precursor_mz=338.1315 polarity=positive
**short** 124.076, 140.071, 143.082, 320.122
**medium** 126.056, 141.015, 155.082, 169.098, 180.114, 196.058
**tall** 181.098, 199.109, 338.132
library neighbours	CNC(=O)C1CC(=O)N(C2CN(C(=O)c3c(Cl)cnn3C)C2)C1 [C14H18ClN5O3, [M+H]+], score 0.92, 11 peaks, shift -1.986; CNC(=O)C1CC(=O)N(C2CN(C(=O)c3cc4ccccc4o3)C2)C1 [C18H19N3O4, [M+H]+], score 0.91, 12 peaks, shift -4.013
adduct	[M+H]+
formula	C16H17F2N3O3
fragments	196.058 C10H8F2NO+, 143.082 C6H11N2O2+, 141.015 C7H3F2O+
smiles	O=C(c1ccc(F)cc1F)N1CC(N2CC(C(=O)NC)CC2=O)C1
instrument	Bruker timsTOF Pro 2
collision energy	20 eV
ccs	170.0
